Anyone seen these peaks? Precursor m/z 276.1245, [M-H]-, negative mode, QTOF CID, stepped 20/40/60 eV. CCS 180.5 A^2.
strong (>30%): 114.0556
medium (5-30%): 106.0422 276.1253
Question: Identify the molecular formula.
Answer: C15H19NO4
Question: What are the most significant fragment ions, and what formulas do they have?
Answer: 114.0556 C5H8NO2-, 106.0422 C7H6O-
Question: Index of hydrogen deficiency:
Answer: 7
Question: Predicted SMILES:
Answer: CCOc1ccc(CC(=O)N2CCC(C(=O)O)C2)cc1
